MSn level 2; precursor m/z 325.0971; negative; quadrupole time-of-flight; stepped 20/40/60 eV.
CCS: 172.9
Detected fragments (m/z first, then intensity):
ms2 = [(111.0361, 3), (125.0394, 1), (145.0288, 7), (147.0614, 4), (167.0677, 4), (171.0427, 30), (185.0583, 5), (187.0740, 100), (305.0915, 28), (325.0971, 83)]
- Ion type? [M-H]-
- What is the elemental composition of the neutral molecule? C16H14F4N2O
- Translate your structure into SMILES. CCC(C(=O)Nc1ccncc1F)c1cccc(C(F)(F)F)c1
- What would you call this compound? N-(3-fluoropyridin-4-yl)-2-[3-(trifluoromethyl)phenyl]butanamide
